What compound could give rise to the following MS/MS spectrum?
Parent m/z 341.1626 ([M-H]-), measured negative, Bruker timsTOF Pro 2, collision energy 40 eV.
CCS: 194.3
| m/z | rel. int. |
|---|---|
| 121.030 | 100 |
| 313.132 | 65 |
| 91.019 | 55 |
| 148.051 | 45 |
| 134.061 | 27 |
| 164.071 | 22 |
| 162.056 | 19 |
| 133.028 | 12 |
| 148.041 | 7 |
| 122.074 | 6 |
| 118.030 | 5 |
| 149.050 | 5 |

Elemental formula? C18H22N4O3
Any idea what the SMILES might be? CN(Cc1ccc2c(c1)OCO2)C(=O)Nc1cc(C2CCC2)nn1C
What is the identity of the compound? 3-[(1,3-dioxaindan-5-yl)methyl]-1-(3-cyclobutyl-1-methyl-1H-pyrazol-5-yl)-3-methylurea
